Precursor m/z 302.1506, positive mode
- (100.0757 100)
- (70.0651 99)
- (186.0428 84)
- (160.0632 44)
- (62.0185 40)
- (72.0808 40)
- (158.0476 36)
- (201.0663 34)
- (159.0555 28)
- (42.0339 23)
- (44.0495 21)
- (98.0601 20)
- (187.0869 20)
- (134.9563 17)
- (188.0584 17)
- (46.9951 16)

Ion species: [M+H]+
Candidate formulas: C9H25ClN5O2P (-0.4 ppm), C10H25Cl2N5O (-1.0 ppm), C16H19N3O3 (+2.3 ppm), C13H26ClF2NS (-3.1 ppm), C13H23ClF3NO (+4.3 ppm); 14 CHNOPSFCl formulas within 5 ppm
Neutral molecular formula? C16H19N3O3
Assign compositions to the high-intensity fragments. 186.0428 C10H6N2O2+; 160.0632 C9H8N2O+; 100.0757 C5H10NO+; 72.0808 C4H10N+; 70.0651 C4H8N+
Structure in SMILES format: COc1ccc(NC(=O)C2CN(C)CCO2)c2cccnc12
MS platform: Orbitrap ID-X
Collision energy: NCE 60
